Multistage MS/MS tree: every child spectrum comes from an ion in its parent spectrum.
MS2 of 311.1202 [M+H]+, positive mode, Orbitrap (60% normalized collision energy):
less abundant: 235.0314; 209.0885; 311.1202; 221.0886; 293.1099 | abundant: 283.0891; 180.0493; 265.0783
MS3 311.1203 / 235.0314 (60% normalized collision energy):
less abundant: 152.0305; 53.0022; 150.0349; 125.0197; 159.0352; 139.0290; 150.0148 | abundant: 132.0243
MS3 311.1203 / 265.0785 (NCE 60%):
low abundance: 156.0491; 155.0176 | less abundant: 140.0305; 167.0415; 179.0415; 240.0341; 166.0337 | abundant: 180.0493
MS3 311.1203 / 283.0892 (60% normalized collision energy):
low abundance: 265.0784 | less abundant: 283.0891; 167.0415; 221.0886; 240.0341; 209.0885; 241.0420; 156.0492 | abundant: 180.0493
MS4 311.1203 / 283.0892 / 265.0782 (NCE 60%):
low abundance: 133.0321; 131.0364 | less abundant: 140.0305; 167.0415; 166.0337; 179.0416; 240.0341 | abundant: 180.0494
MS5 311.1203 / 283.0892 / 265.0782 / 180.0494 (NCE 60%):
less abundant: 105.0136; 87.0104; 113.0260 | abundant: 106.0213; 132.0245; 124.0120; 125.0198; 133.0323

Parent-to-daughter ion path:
C15H17F2N2O3+, minus C4H12O gives C11H5F2N2O2+
C15H17F2N2O3+, minus C2H6O gives C13H11F2N2O2+
C15H17F2N2O3+, minus C2H4 gives C13H13F2N2O3+, minus H2O gives C13H11F2N2O2+
Top-ranked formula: C15H16F2N2O3
Deduced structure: N(CCC)c1c(F)cc2c(=O)c(C(=O)O)cn(CC)c2c1F
